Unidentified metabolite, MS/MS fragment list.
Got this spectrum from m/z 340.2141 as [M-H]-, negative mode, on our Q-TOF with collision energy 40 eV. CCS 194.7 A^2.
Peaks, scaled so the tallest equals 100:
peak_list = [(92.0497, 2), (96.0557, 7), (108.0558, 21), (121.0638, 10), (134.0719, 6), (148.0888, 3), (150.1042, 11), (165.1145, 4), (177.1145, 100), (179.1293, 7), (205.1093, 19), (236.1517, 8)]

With [M-H]- as the ion type, we get M = 340.2141 + 1.0073 = 341.2214.
Note: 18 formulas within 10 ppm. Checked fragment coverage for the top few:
C19H27N5O -0.5 ppm, 100%
C18H31NO5 +3.4 ppm, 86%
C16H28FN5O2 -3.9 ppm, 100%
C17H32N3O2P -5.4 ppm, 100%
C18H32ClN3O -5.9 ppm, 100%
Candidate C19H27N5O preferred (-0.5 ppm, RDBE 9); candidates such as C16H28FN5O2 achieve the same coverage only with more heteroatom kinds.
Explained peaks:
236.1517 C11H18N5O-, loss of C8H8
205.1093 C10H13N4O-, loss of C9H13N
177.1145 C9H13N4-, loss of C10H13NO
150.1042 C8H12N3-, loss of C11H14N2O
108.0558 C5H6N3-, loss of C14H20N2O
Match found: C19H27N5O / Cc1nc(C2CCCCN2CC(=O)N(C)Cc2ccccc2C)n[nH]1
